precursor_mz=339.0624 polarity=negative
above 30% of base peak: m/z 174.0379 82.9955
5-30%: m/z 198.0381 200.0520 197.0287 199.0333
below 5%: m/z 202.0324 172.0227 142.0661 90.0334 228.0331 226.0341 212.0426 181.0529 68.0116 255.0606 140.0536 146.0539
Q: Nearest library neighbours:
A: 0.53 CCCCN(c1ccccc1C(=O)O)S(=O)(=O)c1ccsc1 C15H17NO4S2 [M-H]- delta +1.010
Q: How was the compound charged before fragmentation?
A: [M-H]-
Q: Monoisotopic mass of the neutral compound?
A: 340.0693
Q: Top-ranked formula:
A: C15H14F2N2O3S
Q: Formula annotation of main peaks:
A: 199.0333 C11H7N2S-, 174.0379 C10H8NS-, 172.0227 C10H6NS-, 90.0334 C6H4N-
Q: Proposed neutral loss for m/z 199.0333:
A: C4H6F2O3
Q: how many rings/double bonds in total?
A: 9
Q: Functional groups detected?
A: carboxylic acid, amide, pyridine, thiophene
Q: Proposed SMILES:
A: Cc1nc(-c2cccs2)ccc1C(=O)NC(CC(F)F)C(=O)O
Q: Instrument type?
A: Bruker timsTOF Pro 2
Q: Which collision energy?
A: 60 eV
Q: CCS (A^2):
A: 181.0
